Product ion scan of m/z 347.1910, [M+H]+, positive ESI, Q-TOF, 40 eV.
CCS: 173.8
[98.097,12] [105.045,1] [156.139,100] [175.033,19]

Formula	C18H26N4OS
Groups	alcohol, secondary amine, tertiary amine, pyridine, piperidine, thiazole
Smiles	CC(O)CN1CCC(CNCc2csc(-c3ccccn3)n2)CC1
